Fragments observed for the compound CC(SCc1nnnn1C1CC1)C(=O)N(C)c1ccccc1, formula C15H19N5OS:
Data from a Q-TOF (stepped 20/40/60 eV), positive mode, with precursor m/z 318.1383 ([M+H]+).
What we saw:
s (over 30%): 73.011 [C3H5S+] 120.081 [C8H10N+] 183.070 [C7H11N4S+] 211.065 [C8H11N4OS+] | m (5 to 30%): 85.011 [C4H5S+] 100.022 [C4H6NS+] 134.097 [C9H12N+] 208.080 [C11H14NOS+] 318.137 [C15H20N5OS+]
